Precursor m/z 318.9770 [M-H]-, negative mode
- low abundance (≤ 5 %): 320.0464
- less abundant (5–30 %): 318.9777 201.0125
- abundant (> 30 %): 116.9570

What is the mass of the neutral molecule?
319.9845
Candidate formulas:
C14H9ClN2OS2 (-0.6 ppm), C6H11Cl2FN6S2 (-1.5 ppm), C10H7F2N2O4PS (+3.3 ppm), C9H7Cl2FN6S (+9.0 ppm); 91 CHNOPSFCl formulas within 10 ppm
Empirical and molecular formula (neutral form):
C14H9ClN2OS2
Fragment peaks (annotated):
201.0125 C10H5N2OS-; 116.9570 C4H2ClS-
Rings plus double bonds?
11
Give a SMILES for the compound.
O=C(Nc1ccc(-c2nccs2)cc1)c1sccc1Cl
Instrument:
Bruker timsTOF Pro 2
Which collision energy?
stepped 20/40/60 eV
CCS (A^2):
171.3
